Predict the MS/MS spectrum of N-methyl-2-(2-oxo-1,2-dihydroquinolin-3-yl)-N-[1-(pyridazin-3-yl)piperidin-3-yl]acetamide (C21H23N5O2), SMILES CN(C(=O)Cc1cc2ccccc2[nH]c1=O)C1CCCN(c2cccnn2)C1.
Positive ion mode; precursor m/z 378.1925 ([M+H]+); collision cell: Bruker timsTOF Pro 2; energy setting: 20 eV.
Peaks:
peakList = [(158.0605, 3, "C10H8NO+"), (162.1028, 10, "C9H12N3+"), (186.0554, 7, "C11H8NO2+"), (193.1451, 100, "C10H17N4+"), (378.1930, 46, "C21H24N5O2+")]
